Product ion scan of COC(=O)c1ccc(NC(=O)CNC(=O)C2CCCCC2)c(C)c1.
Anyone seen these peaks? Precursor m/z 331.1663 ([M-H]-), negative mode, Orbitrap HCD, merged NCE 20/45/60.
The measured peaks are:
above 30% of base peak at m/z 149.0480 164.0714 221.0929 331.1660.
5-30% at m/z 105.0582 126.0922 166.0869 203.0826.
